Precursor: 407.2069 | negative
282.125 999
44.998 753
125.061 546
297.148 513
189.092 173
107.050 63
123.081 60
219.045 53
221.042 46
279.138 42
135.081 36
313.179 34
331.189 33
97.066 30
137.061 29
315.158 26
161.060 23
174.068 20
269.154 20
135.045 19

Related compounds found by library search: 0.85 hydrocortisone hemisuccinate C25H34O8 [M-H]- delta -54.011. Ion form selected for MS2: [M+HCOO]-. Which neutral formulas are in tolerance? C16H31ClN4O3 (+0.6 ppm), C19H32F2O2S (-1.1 ppm), C21H30O5 (-1.7 ppm), C12H29F3N6OS (+3.1 ppm), C12H24F2N10O (-4.3 ppm); 17 CHNOPSFCl formulas within 5 ppm. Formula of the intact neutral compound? C21H30O5. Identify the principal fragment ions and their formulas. 297.148 C19H21O3-; 282.125 C18H18O3-; 189.092 C12H13O2-; 125.061 C7H9O2-; 107.050 C7H7O-. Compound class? Hydroxysteroids. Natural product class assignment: Terpenoids / Steroids. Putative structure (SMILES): CC12CCC(=O)C=C1CCC1C2C(O)CC2(C)C1CCC2(O)C(=O)CO. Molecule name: hydrocortisone. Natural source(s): Homo sapiens. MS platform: Orbitrap ID-X. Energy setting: NCE 60.
